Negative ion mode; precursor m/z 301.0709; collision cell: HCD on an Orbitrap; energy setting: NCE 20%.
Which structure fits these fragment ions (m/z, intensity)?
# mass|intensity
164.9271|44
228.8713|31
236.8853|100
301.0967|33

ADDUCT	[M+Cl]-
FORMULA	C11H14N4O4
